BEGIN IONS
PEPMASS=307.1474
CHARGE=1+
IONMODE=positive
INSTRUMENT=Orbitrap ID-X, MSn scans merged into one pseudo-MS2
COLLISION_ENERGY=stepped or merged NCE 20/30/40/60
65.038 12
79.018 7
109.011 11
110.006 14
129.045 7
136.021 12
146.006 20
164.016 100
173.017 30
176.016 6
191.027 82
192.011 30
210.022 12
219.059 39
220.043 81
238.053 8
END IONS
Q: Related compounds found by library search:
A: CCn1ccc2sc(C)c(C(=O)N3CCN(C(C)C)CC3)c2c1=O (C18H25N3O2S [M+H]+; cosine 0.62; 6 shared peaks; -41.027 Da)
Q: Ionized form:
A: [M+H]+
Q: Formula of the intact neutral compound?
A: C16H22N2O2S
Q: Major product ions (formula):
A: 220.043 C11H10NO2S+, 219.059 C11H11N2OS+, 192.011 C9H6NO2S+, 191.027 C9H7N2OS+, 173.017 C9H5N2S+, 164.016 C8H6NOS+, 146.006 C8H4NS+, 136.021 C7H6NS+
Q: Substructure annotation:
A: amide, pyridine, thiophene
Q: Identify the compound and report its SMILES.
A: CCn1ccc2sc(C)c(C(=O)NCCC(C)C)c2c1=O
